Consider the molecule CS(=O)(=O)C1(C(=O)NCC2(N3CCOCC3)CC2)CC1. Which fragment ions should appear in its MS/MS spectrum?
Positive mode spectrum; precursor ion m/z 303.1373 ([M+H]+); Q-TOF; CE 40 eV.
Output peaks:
112.0762 (100, C6H10NO+), 140.1076 (75, C8H14NO+), 147.0117 (53, C5H7O3S+), 156.1263 (20, C8H16N2O+), 100.0762 (14, C5H10NO+), 303.1379 (11, C13H23N2O4S+), 86.0609 (11, C4H8NO+), 110.0970 (9, C7H12N+), 216.0695 (8, C9H14NO3S+), 128.1078 (8, C7H14NO+), 84.0815 (7, C5H10N+), 97.0768 (5, C5H9N2+)
CCS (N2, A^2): 166.7
